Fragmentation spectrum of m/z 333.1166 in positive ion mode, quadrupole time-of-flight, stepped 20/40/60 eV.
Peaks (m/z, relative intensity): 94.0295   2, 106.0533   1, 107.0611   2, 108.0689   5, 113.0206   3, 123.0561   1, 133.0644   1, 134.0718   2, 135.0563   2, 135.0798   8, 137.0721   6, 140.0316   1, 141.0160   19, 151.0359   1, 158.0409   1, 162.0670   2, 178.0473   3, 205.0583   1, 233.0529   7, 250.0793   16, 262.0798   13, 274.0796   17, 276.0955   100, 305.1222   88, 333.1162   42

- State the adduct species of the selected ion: [M+H]+
- State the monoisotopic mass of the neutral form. 332.1085
- Write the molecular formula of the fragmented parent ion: C16H15F2N4O2+
- Identify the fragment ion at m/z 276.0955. C14H12F2N3O+
- Which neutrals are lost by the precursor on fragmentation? CO (carbon monoxide) to 305.1222
- Molecular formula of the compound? C16H14F2N4O2
- What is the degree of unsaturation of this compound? 11
- Structural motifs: amide; lactam; aniline nitrogen; benzene ring; pyridine; piperazine; aryl fluoride
- What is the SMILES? Fc1ccc(F)cc1C(=O)Nc1ccc(N2CCNC(=O)C2)nc1
